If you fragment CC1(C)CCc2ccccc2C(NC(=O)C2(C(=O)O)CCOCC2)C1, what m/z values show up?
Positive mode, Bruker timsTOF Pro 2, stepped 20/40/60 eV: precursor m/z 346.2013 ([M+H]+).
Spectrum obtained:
# minor (up to 5%)
99.044 [C5H7O2+]; 129.070 [C10H9+]; 346.203 [C20H28NO4+]
# moderate (5 to 30%)
91.054 [C7H7+]; 98.060 [C5H8NO+]; 115.055 [C9H7+]; 156.066 [C7H10NO3+]; 174.076 [C7H12NO4+]
# major (over 30%)
117.070 [C9H9+]; 131.086 [C10H11+]; 173.133 [C13H17+]
CCS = 184.5
